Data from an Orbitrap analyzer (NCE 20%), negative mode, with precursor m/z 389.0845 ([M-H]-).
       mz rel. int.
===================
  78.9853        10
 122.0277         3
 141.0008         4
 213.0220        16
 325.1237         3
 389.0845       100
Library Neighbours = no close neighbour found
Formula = C15H22N2O6S2
Precursor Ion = C15H21N2O6S2-
Fragments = 213.0220 C9H9O4S-, 141.0008 C6H5O2S-, 78.9853 CH3O2S-
Smiles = CCOC(=O)c1cccc(S(=O)(=O)N2CCCC(NS(C)(=O)=O)C2)c1
